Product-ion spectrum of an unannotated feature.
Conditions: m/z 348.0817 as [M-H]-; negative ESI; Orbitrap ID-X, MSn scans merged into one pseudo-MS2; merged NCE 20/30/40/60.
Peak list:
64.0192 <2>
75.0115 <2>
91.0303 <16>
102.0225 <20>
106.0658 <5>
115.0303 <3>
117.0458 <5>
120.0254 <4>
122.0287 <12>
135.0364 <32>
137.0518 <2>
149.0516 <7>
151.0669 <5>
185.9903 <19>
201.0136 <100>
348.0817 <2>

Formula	C16H16FN3O3S
Smiles	Cc1ccccc1NC(=O)CN1c2cc(F)ccc2N(C)S1(=O)=O
